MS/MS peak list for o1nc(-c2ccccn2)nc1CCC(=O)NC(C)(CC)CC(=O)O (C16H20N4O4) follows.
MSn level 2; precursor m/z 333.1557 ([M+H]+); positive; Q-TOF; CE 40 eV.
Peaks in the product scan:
120.0565 : 1.00 = C6H6N3+
201.0778 : 0.45 = C10H9N4O+
174.0669 : 0.18 = C9H8N3O+
78.0343 : 0.07 = C5H4N+
73.0653 : 0.06 = C4H9O+
97.0659 : 0.05 = C6H9O+
121.0405 : 0.04
202.0610 : 0.03 = C10H8N3O2+
219.0874 : 0.03 = C10H11N4O2+
156.0565 : 0.03 = C9H6N3+
82.0291 : 0.03 = C4H4NO+
100.0399 : 0.03 = C4H6NO2+
CCS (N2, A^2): 171.2
